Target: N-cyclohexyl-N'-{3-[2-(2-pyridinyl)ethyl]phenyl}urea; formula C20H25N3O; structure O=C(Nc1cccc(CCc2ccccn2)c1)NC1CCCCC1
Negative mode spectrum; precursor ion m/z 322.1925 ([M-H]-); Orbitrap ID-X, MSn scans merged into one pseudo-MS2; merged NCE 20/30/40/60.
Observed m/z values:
# Ion m/z  rel_int  Ion
105.058  47  C7H7N-
195.093  14  C13H11N2-
197.108  100  C13H13N2-
